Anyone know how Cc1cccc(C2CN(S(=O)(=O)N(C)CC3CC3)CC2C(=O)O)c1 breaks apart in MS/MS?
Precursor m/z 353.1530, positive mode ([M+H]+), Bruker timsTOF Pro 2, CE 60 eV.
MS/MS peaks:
143.0860/50 | 143.0734/46 | 131.0858/91 | 128.0626/100 | 116.0624/47 | 115.0544/58 | 105.0702/48 | 91.0548/63
